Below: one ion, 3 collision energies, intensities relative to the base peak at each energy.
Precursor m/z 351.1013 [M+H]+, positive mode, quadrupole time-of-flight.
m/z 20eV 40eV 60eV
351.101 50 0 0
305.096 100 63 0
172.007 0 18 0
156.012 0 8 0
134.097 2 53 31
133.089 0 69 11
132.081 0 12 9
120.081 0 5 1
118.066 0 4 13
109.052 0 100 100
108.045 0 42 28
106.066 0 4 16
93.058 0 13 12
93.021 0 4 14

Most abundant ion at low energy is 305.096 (C15H17N2O3S+); at high energy it is 109.052 (C6H7NO+).
{"formula": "C16H18N2O5S", "smiles": "C(=O)(O)C(C)(C)c1ccc(NS(=O)(=O)c2ccc(OC)nc2)cc1"}
